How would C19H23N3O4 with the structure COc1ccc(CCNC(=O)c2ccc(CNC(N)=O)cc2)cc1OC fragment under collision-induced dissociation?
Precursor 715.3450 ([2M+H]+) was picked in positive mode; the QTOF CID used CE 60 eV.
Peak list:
> 30 %:
177.0663 [C9H9N2O2+]
5–30 %:
160.0393 [C9H6NO2+],165.0908 [C10H13O2+]
